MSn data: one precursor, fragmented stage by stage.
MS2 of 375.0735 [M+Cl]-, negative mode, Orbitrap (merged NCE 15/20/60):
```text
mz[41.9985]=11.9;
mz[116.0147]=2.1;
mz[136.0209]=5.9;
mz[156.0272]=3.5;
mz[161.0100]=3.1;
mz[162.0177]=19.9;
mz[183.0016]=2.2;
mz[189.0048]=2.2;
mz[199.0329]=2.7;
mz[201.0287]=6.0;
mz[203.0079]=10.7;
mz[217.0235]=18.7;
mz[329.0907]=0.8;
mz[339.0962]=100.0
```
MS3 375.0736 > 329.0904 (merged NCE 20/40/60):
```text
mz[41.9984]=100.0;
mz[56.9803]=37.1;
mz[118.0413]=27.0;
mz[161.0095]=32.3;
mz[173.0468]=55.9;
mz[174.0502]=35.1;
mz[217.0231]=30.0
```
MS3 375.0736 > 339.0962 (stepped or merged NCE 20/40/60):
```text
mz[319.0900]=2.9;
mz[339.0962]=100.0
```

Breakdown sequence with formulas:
C16H15ClF3N2O3- -(ClH)-> C16H14F3N2O3-
Question: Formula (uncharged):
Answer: C16H15F3N2O3
Question: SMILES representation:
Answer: CC(O)(CNC(=O)c1c[nH]c(=O)c(C(F)(F)F)c1)c1ccccc1
